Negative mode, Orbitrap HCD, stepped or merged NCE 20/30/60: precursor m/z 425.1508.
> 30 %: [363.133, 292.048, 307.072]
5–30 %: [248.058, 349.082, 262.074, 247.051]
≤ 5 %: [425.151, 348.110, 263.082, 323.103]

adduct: [M-H]-
formula: C23H23FN2O5
smiles: COc1ccc2c(c1)c(C(=O)Nc1cc(C(=O)OC(C)(C)C)ccc1F)cn2C(C)=O
name: CBP/p300-IN-1
